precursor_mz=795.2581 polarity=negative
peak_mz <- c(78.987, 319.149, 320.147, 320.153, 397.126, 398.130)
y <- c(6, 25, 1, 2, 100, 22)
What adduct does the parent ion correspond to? [2M-H]-
Formula: C15H24F2N2O6S
Exercise: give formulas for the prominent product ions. 78.987 CH3O2S-
Notes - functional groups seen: carboxylic acid; amide; sulfonamide; morpholine
Proposed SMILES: CS(=O)(=O)N(CC(=O)O)CC1CN(C(=O)C2CCC(F)(F)CC2)CCO1
Which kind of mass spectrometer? Bruker timsTOF Pro 2
CE: 20/40/60 eV combined
CCS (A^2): 261.7
